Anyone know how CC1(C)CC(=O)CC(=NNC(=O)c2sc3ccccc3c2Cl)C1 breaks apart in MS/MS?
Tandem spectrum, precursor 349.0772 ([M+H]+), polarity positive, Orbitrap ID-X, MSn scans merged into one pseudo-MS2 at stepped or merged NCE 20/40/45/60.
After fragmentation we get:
43.054[2%] [C3H7+]
55.054[4%] [C4H7+]
68.013[18%] [C3H2NO+]
69.070[6%] [C5H9+]
71.085[8%] [C5H11+]
72.984[4%]
83.049[10%] [C5H7O+]
88.031[3%]
92.979[4%]
96.081[4%] [C6H10N+]
110.096[3%] [C7H12N+]
111.080[4%] [C7H11O+]
122.999[50%]
124.076[5%] [C7H10NO+]
132.003[40%] [C8H4S+]
138.091[7%] [C8H12NO+]
166.972[58%] [C8H4ClS+]
194.967[92%] [C9H4ClOS+]
211.994[5%] [C9H7ClNOS+]
349.077[100%] [C17H18ClN2O2S+]
